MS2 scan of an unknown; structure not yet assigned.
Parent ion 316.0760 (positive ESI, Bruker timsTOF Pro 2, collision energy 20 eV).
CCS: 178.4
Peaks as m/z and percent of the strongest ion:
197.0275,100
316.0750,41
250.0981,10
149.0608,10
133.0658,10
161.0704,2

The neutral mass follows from [M+H]+ as 316.0760 - 1.0073 = 315.0687 Da.
Candidate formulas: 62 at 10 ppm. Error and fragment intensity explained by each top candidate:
C12H14FN3O4S -0.6 ppm, 100%
C15H13N3O3S +3.1 ppm, 100%
C7H14F5N3O3S +3.6 ppm, 100%
C13H10FN7S -4.8 ppm, 100%
C10H14ClN7OS +5.8 ppm, 100%
Product-ion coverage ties C15H13N3O3S with C13H10FN7S; formula assigned as C15H13N3O3S (+3.1 ppm, RDBE 11).
Taking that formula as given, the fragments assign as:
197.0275 C9H9O3S+, loss of C6H5N3
133.0658 C9H9O+, loss of C6H5N3O2S
Rough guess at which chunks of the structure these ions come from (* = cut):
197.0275 *S(=O)(=O)c1ccc2c(c1)CC(C)O2
133.0658 *c1ccc2c(c1)CC(C)O2
The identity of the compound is CC1Cc2cc(S(=O)(=O)Nc3ccc(C#N)cn3)ccc2O1, formula C15H13N3O3S.
This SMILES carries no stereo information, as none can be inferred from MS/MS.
